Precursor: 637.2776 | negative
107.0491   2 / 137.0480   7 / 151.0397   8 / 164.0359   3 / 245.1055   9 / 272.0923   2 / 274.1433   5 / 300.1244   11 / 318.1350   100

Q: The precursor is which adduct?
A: [2M-H]-
Q: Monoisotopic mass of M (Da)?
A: 319.1420
Q: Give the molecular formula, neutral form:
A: C17H21NO5
Q: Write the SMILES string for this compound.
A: C(O)c1cc(NC(=O)C2CC=CCC2C(=O)O)ccc1OCC
Q: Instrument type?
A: Bruker timsTOF Pro 2
Q: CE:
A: stepped 20/40/60 eV
Q: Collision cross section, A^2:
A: 255.5
